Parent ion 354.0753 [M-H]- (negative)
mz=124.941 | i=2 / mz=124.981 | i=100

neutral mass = 355.0823
candidate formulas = C12H14ClF4N5O (+0.8 ppm), C16H18ClNO6 (+0.9 ppm), C10H21F3NO5PS (-1.2 ppm), C23H14FNS (-1.5 ppm), C13H19ClFNO7 (-2.3 ppm); 113 CHNOPSFCl formulas within 10 ppm
formula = C16H18ClNO6
fragments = 124.981 C6H2ClO-
smiles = O=C(O)CCN(C(=O)c1cc(Cl)c2c(c1)OCO2)C1CCOCC1
instrument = Bruker timsTOF Pro 2
collision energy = 60 eV
ccs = 191.8
